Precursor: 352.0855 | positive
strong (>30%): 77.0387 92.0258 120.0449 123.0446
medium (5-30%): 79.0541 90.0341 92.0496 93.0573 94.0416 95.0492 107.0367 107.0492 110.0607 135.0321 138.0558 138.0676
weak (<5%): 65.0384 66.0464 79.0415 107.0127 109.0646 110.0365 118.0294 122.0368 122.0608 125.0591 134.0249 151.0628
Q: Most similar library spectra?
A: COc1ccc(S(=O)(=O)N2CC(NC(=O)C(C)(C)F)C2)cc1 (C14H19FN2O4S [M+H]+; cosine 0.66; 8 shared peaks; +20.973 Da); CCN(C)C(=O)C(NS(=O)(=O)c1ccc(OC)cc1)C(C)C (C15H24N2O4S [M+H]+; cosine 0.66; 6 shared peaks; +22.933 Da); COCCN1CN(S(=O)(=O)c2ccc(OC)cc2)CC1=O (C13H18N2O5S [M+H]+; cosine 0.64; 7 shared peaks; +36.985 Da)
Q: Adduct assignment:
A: [M+H]+
Q: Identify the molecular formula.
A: C16H17NO6S
Q: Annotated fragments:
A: 123.0446 C7H7O2+; 120.0449 C7H6NO+; 95.0492 C6H7O+; 92.0258 C6H4O+; 77.0387 C6H5+
Q: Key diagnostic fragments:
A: 77.0387 = phenyl
Q: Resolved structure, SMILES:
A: c1(OC)ccc(OC)cc1S(=O)(=O)Nc1cccc(C(=O)OC)c1
Q: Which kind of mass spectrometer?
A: Bruker timsTOF Pro 2
Q: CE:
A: 60 eV
Q: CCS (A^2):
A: 180.9
